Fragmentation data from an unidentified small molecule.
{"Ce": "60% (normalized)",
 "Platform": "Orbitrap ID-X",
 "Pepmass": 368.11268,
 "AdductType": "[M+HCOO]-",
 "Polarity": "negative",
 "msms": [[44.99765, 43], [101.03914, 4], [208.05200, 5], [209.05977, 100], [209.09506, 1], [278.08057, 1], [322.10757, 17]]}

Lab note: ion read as [M+HCOO]-, so M = 368.11268 - 44.9982 = 323.1145 Da.
At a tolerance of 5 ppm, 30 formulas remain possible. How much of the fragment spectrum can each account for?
C17H19F2NOS -3.3 ppm, 99%
C11H18F5NO4 -3.5 ppm, 98%
C19H17NO4 -4.0 ppm, 99%
C9H21ClF3N5S -4.2 ppm, 94%
C10H19FN5O4P -4.3 ppm, 97%
Equal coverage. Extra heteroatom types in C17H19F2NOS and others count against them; C19H17NO4 stands (-4.0 ppm, RDBE 12).
So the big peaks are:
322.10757 C19H16NO4-, loss of formic acid from the adduct (CH2O2)
209.05977 C14H9O2-, loss of C6H9NO4
208.05200 C14H8O2-, loss of C6H10NO4
Interpreted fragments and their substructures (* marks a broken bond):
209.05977 *c1c(-c2ccccc2)oc2ccc(O)cc12
208.05200 *c1c(-c2ccccc2)oc2ccc(O)cc12
The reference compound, O=C(c1c(-c2ccccc2)oc2ccc(O)cc12)N1CCOCC1, has the formula C19H17NO4.
Class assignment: Phenylpropanoids and polyketides / 2-arylbenzofuran flavonoids
